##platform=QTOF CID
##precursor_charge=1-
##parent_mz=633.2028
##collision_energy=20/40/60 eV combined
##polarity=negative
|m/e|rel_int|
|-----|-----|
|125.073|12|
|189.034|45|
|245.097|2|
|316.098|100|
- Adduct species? [2M-H]-
- Give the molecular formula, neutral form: C12H19N3O5S
- SMILES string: COCCn1cc(S(=O)(=O)N2CCCCC2C(=O)O)cn1
